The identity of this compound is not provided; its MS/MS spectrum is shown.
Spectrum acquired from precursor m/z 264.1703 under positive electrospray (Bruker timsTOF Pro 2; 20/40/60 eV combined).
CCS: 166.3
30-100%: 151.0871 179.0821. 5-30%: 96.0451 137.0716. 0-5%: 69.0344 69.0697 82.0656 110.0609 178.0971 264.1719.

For [M+H]+ the neutral molecule weighs 264.1703 - 1.0073 = 263.1630.
Q: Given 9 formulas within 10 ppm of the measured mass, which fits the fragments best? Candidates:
C14H21N3O2 -1.3 ppm, 100%
C9H22ClN7 +1.9 ppm, 91%
C7H21N9S -3.9 ppm, 57%
C7H18FN9O +4.5 ppm, 86%
C14H21N3O2 explains m/z 96.0451 as C5H6NO+, a fragment for which C9H22ClN7 has no subformula.
Given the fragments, C14H21N3O2 is the most plausible formula (-1.3 ppm; RDBE 6).
Product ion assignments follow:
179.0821 C9H11N2O2+, loss of C5H11N
151.0871 C8H11N2O+, loss of C6H11NO
137.0716 C7H9N2O+, loss of C7H13NO
110.0609 C6H8NO+, loss of C8H14N2O
96.0451 C5H6NO+, loss of C9H16N2O
The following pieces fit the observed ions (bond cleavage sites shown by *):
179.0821 *C(=O)CCc1c(C)nc(C)[nH]c1=O
151.0871 *CCc1c(C)nc(C)[nH]c1=O
137.0716 *Cc1c(C)nc(C)[nH]c1=O
110.0609 *C(=O)NC(C)C1CC1
Identified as Cc1nc(C)c(CCC(=O)NC(C)C2CC2)c(=O)[nH]1 (molecular formula C14H21N3O2).
Why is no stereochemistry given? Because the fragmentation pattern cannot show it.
